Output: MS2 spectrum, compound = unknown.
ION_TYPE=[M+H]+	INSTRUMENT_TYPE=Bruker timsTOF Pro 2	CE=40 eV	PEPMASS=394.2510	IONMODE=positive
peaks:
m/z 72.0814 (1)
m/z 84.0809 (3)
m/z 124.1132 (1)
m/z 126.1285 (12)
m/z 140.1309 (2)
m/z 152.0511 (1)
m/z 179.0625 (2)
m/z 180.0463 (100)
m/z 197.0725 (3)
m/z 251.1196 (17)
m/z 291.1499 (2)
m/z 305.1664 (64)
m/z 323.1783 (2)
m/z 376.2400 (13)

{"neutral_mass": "393.2428", "precursor_ion": "C21H33FN3O3+", "fragments": "376.2400 C21H31FN3O2+, 305.1664 C17H22FN2O2+, 251.1196 C13H16FN2O2+, 180.0463 C9H7FNO2+, 126.1285 C8H16N+", "neutral_losses": "H2O (water) to 376.2400", "formula": "C21H32FN3O3", "rdbe": "7", "groups": "amide, alcohol, tertiary amine, benzene ring, piperazine, aryl fluoride", "smiles": "CC(C)(O)CN1CC(CC)N(C(=O)c2cc(NC(C)=O)ccc2F)CC1CC", "name": "N-{3-[2,5-diethyl-4-(2-hydroxy-2-methylpropyl)piperazine-1-carbonyl]-4-fluorophenyl}acetamide"}
